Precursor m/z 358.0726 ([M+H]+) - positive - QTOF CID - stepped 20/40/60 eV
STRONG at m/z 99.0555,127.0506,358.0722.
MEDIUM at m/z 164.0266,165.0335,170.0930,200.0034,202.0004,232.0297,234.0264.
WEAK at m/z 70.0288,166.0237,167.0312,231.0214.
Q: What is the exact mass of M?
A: 357.0647
Q: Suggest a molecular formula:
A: C15H17Cl2N3O3
Q: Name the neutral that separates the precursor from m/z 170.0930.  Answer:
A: C8H6Cl2O
Q: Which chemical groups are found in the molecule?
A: imide, tertiary amine, urea, benzene ring, morpholine, aryl chloride
Q: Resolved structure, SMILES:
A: O=C1CNC(=O)N1CCN1CCOC(c2ccc(Cl)c(Cl)c2)C1
